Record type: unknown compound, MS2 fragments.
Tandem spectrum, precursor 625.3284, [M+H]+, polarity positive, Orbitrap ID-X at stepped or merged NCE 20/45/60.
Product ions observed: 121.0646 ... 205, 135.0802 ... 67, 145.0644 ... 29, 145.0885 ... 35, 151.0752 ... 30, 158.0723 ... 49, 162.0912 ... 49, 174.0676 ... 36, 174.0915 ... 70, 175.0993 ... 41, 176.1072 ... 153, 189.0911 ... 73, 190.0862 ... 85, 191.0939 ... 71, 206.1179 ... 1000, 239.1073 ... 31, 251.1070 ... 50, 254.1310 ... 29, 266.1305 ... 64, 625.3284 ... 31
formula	C38H44N2O6
smiles	c12cc(OC)c(OC)cc1CCN(C)C2Cc1ccc(O)c(Oc2cc3c(cc2OC)CCN(C)C3Cc2ccc(OC)cc2)c1
name	Neferine
